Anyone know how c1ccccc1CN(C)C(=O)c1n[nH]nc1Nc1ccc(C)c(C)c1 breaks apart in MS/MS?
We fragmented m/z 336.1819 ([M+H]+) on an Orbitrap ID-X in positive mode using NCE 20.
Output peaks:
91.054 [999], 160.076 [262], 187.087 [402], 244.120 [159], 245.127 [852], 265.134 [402], 305.140 [194], 336.182 [244].
